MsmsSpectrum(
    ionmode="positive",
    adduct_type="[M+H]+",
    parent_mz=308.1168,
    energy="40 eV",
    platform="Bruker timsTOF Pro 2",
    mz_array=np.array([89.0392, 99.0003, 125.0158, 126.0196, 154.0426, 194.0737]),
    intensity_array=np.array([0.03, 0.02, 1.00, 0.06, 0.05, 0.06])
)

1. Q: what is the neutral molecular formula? C15H18ClN3O2
2. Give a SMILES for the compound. Cn1cc(OC2CN(Cc3cccc(Cl)c3)CC2O)cn1
